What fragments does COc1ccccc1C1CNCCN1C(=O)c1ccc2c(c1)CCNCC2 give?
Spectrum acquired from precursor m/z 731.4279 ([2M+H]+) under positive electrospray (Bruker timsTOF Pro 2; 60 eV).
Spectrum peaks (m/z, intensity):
-----
#1 [174.0917, 18] (C11H12NO+)
#2 [188.1068, 6] (C12H14NO+)
#3 [217.1342, 100] (C13H17N2O+)
#4 [366.2190, 17] (C22H28N3O2+)
-----
Ion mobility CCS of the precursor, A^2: 281.6
